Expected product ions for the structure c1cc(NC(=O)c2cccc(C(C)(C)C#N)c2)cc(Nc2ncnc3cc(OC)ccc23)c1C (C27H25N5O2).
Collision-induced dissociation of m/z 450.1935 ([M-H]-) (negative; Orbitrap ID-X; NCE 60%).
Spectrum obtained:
LARGE: 434.160 [C26H20N5O2-] / 420.145 [C25H18N5O2-] / 405.121 / 291.088 [C16H11N4O2-] / 275.056 | MEDIUM: 419.148 [C26H19N4O2-] / 416.151 [C26H18N5O-] / 408.156 [C25H20N4O2-] / 407.150 [C25H19N4O2-] / 404.116 / 393.134 / 305.103 [C17H13N4O2-] / 289.072 [C16H9N4O2-] / 274.060 [C16H8N3O2-] / 264.076 / 263.093 [C15H11N4O-] / 247.073 [C15H9N3O-] / 236.082 | SMALL: 290.080 [C16H10N4O2-]
